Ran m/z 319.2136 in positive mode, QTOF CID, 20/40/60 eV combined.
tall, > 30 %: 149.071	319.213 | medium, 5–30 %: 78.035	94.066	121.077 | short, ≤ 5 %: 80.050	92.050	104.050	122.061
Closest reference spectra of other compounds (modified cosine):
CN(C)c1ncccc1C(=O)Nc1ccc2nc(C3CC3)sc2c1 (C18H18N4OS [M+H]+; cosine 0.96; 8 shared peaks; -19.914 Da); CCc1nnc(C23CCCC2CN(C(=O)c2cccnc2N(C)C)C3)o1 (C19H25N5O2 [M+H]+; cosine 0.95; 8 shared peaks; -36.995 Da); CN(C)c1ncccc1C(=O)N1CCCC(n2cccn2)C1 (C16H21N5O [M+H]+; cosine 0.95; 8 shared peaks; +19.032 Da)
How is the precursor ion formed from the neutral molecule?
[M+H]+
Assigned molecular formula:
C17H26N4O2
Top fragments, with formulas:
149.071 C8H9N2O+; 121.077 C7H9N2+; 94.066 C6H8N+; 80.050 C5H6N+; 78.035 C5H4N+
If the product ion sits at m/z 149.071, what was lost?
C9H18N2O
Assigned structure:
c1(N(C)C)ncccc1C(=O)N1CC(CN)C2(CCOCC2)C1
